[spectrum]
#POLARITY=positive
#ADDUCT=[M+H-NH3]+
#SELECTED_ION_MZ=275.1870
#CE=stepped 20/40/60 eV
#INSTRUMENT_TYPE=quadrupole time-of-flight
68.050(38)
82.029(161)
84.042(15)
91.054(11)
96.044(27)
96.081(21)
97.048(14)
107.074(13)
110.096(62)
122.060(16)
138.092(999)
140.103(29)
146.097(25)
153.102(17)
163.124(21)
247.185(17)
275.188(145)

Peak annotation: 138.092 C8H12NO+; 110.096 C7H12N+; 82.029 C4H4NO+. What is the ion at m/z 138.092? C8H12NO+. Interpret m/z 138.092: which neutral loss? C7H11N3. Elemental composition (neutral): C15H25N5O. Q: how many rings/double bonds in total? 6. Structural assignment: CC(C)(C)c1nc(Cn2cc(C(N)C(C)(C)C)nn2)co1.
